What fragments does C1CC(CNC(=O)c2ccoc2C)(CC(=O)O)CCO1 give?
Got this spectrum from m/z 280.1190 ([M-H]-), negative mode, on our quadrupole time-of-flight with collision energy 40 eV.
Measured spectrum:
81.0335	999
123.0321	90
124.0399	95
137.0479	88
154.0869	67
208.1345	96
235.1225	37
236.1288	636
